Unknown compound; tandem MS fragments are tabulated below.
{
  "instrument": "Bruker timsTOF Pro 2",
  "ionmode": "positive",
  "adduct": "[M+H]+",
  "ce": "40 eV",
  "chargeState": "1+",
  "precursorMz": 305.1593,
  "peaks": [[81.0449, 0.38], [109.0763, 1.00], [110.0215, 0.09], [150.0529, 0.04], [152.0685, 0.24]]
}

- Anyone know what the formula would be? C13H19F3N4O
- Structure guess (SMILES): CCn1ccc(CNC(=O)C2CCN(CC(F)(F)F)C2)n1
